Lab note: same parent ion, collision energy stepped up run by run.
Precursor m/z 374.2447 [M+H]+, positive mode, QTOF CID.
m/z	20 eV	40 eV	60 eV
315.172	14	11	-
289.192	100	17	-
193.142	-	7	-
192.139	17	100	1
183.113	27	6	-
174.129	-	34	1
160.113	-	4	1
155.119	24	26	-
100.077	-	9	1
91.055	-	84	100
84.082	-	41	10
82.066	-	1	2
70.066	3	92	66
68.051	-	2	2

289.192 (C17H25N2O2+) is most intense at low collision energy but is overtaken by 91.055 (C7H7+) at high collision energy.
1. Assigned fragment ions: 315.172 C18H23N2O3+, 289.192 C17H25N2O2+, 192.139 C12H18NO+, 183.113 C9H15N2O2+, 174.129 C12H16N+, 155.119 C8H15N2O+, 91.055 C7H7+, 84.082 C5H10N+
2. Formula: C21H31N3O3
3. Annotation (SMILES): CC(C)NC(=O)N1CCCC1C(=O)N1CCC(OCc2ccccc2)CC1
